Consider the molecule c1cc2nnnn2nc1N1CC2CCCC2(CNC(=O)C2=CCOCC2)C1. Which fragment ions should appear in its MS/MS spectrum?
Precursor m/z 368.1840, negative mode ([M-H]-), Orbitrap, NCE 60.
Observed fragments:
strong (>30%): 41.9981 66.0344 91.0296 131.0371
medium (5-30%): 65.9981 78.0216 83.0498 92.0247 93.0341
